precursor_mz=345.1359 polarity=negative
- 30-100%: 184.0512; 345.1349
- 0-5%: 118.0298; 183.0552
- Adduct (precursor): [M-H]-
- Calc. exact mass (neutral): 346.1430
- Which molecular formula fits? C20H18N4O2
- Functional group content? amide; benzene ring; furan; pyrimidine
- Canonical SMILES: CNC(=O)CC(Nc1ncnc2c1oc1ccccc12)c1ccccc1
- Instrument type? Bruker timsTOF Pro 2
- Energy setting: 20/40/60 eV combined
- Collision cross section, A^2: 196.0
